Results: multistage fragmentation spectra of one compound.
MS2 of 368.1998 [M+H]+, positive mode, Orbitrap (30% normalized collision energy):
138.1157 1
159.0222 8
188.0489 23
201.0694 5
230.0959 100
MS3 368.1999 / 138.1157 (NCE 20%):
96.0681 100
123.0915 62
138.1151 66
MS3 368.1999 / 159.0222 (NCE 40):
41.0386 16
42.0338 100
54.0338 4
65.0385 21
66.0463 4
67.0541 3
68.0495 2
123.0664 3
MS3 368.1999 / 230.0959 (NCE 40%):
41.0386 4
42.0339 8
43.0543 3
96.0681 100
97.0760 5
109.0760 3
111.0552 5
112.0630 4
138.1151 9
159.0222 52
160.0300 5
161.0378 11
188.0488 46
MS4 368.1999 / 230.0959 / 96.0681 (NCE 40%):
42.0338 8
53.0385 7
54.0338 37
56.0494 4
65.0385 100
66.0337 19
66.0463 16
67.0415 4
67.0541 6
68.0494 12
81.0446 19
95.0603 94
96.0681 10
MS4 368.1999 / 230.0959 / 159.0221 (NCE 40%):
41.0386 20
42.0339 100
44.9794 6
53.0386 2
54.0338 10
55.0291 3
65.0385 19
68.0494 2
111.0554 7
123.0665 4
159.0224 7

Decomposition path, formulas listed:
C18H30N3O3S+, minus C10H16NO3S gives C8H14N2+
C18H30N3O3S+, minus C13H23NO gives C5H7N2O2S+
C18H30N3O3S+, minus C9H14O gives C9H16N3O2S+, minus C4H8NO2S gives C5H8N2+
C18H30N3O3S+, minus C9H14O gives C9H16N3O2S+, minus C4H9N gives C5H7N2O2S+
formula: C18H29N3O3S
smiles: O=S(=O)(c1c(C)nn(C(C)C)c1C)N1CC2(CCOCC2)C1C1CC1
name: 1-cyclopropyl-2-{[3,5-dimethyl-1-(propan-2-yl)-1H-pyrazol-4-yl]sulfonyl}-7-oxa-2-azaspiro[3.5]nonane
